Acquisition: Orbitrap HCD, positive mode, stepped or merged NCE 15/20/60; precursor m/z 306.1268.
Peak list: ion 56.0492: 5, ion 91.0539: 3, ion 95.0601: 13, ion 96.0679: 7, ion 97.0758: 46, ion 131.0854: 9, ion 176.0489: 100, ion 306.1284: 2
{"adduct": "[M+H]+", "formula": "C15H19N3O2S", "smiles": "Cc1ccc2c(c1)CCC2NS(=O)(=O)c1c(C)cnn1C"}
